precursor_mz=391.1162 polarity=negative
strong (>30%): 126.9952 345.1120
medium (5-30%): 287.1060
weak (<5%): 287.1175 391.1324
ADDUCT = [M+HCOO]-
CANDIDATE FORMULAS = C14H19FN2O7 (+1.1 ppm), C18H22N2OS2 (+1.9 ppm), C17H19ClN4O2 (-4.8 ppm), C13H20FN4O4P (-7.6 ppm); 86 CHNOPSFCl formulas within 10 ppm
FORMULA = C17H19ClN4O2
PRECURSOR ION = C18H20ClN4O4-
FRAGMENTS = 345.1120 C17H18ClN4O2-, 126.9952 C6H4ClO-
SMILES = C1CCC(CNC(=O)COc2ccccc2Cl)N1c1cccnn1
NAME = 2-(2-chlorophenoxy)-N-{[1-(pyridazin-3-yl)pyrrolidin-2-yl]methyl}acetamide
INSTRUMENT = Bruker timsTOF Pro 2
COLLISION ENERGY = 20/40/60 eV combined
CCS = 192.3
